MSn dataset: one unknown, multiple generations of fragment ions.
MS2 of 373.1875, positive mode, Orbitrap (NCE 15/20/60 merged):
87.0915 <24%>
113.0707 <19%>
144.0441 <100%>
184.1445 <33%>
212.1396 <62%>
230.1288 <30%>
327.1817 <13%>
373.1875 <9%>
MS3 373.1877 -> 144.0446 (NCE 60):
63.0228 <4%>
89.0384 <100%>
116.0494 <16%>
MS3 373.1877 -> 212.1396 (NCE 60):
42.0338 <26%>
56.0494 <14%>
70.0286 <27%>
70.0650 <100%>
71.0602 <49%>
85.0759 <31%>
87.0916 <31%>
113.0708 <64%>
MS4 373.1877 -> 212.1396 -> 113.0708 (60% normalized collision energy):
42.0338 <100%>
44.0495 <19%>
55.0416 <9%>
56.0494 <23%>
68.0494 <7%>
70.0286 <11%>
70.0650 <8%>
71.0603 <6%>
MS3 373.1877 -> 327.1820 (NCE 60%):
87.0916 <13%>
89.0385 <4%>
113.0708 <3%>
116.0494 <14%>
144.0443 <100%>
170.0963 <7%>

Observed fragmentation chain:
C19H25N4O4+ -(C10H19N3O3)-> C9H6NO+
C19H25N4O4+ -(C9H7NO2)-> C10H18N3O2+ -(C5H9NO)-> C5H9N2O+
C19H25N4O4+ -(CH2O2)-> C18H23N4O2+
Question: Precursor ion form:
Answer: [M+H]+
Question: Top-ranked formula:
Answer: C19H24N4O4
Question: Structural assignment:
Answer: CC(C)C(NC(=O)N1CCN(C(=O)c2cc3ccccc3[nH]2)CC1)C(=O)O
Question: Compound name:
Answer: N-{[4-(1H-indol-2-ylcarbonyl)piperazin-1-yl]carbonyl}-L-valine
